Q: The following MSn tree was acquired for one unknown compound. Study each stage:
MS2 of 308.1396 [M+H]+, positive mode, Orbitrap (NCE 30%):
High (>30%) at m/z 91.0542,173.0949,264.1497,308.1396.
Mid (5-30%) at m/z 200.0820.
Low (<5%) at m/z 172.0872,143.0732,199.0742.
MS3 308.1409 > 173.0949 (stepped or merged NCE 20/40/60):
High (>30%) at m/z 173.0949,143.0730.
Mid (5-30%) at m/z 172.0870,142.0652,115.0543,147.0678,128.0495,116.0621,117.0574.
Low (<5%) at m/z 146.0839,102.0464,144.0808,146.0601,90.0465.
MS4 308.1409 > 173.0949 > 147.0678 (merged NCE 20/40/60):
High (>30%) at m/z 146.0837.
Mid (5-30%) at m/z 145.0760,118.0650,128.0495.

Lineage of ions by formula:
C18H18N3O2+ -(C8H7O2)-> C10H11N3+
From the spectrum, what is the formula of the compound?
C18H17N3O2
Translate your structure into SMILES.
Cc1cc(NNC(=O)OCc2ccccc2)c2ccccc2n1
Structure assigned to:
benzyl 2-(2-methyl-4-quinolinyl)hydrazinecarboxylate
